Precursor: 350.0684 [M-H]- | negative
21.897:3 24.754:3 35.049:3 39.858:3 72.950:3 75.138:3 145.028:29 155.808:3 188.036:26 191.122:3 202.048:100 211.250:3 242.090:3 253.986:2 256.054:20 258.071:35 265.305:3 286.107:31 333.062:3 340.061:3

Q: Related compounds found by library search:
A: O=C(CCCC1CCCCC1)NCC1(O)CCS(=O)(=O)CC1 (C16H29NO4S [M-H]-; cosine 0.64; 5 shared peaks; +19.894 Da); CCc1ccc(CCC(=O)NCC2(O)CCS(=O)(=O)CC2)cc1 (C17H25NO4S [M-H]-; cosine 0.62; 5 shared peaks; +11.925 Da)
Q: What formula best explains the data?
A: C14H16F3NO4S
Q: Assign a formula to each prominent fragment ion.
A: 242.090 C13H13F3O-; 202.048 C9H7F3NO-
Q: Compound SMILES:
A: c1(C(F)(F)F)cccc(C(=O)NCC2(O)CCS(=O)(=O)CC2)c1
Q: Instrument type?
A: Bruker timsTOF Pro 2
Q: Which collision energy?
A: 40 eV
Q: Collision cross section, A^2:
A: 185.3
